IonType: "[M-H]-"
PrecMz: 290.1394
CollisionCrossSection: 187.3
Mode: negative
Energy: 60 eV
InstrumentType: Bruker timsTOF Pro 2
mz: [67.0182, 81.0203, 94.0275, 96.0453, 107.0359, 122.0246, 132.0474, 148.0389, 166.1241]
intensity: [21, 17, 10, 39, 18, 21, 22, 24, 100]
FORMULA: C16H21NO4
GROUPS: carboxylic acid, amide, furan
SMILES: O=C(O)c1occc1CNC(=O)C1CC1C1CCCCC1
NAME: 3-{[(2-cyclohexylcyclopropyl)formamido]methyl}furan-2-carboxylic acid
